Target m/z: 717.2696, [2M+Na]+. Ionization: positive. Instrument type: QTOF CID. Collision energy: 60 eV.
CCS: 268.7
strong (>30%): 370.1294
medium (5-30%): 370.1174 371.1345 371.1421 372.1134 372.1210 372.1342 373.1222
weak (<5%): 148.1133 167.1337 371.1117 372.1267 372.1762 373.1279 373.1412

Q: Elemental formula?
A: C18H22ClN3O2
Q: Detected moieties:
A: amide; benzene ring; morpholine; pyrazole; aryl chloride
Q: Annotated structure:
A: Cc1c(C(=O)N2CC(c3ccccc3Cl)OCC2(C)C)cnn1C
